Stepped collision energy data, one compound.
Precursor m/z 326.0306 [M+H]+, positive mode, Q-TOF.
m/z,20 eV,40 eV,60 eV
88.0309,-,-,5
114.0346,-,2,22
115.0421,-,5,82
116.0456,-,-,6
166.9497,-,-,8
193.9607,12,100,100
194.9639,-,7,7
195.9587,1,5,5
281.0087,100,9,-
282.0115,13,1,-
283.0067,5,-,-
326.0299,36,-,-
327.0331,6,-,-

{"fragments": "281.0087 C12H11BrFN2+, 115.0421 C8H5N+, 114.0346 C5H5FNO+", "formula": "C13H13BrFN3O", "smiles": "N#Cc1ccc(CN2CC(F)CC2C(N)=O)c(Br)c1"}
